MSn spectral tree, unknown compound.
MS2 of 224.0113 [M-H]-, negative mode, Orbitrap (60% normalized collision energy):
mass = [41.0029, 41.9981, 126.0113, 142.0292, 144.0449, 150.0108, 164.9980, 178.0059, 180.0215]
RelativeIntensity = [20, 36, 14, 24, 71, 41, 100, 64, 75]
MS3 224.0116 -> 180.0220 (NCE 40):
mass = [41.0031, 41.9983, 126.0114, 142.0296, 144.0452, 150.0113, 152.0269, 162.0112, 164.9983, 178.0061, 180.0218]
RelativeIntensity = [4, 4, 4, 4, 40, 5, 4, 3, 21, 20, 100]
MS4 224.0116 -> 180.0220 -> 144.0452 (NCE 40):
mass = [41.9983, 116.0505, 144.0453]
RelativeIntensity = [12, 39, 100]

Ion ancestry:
C10H7ClNO3- -(CO2)-> C9H7ClNO- -(ClH)-> C9H6NO-
Q: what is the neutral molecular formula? C10H8ClNO3. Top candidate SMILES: O=C(O)CC1C(=O)Nc2ccc(Cl)cc21.
